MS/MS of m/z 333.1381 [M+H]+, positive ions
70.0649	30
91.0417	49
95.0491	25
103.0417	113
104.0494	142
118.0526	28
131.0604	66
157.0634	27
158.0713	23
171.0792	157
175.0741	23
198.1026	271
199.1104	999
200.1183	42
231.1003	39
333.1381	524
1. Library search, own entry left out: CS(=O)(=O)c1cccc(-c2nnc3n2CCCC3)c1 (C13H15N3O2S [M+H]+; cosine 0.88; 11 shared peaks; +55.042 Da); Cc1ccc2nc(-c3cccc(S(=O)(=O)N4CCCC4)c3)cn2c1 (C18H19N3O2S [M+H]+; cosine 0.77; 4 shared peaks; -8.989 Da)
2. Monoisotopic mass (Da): 332.1307
3. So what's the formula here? C16H20N4O2S
4. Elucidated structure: O=S(=O)(c1cccc(-c2nnc3n2CCCC3)c1)N1CCCC1
5. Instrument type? Orbitrap ID-X, MSn scans merged into one pseudo-MS2
6. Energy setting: NCE 20/40/60 merged
